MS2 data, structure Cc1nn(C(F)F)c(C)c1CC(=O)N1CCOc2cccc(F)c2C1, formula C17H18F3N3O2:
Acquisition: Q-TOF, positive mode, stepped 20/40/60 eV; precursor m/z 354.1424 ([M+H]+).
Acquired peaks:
109.0765 (25), 123.0609 (3), 139.0652 (4), 151.0559 (3), 159.0735 (37), 167.0621 (2), 168.0831 (7), 187.0686 (5), 210.1047 (6), 230.1105 (3), 334.1371 (7), 354.1436 (100)
Collision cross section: 177.6
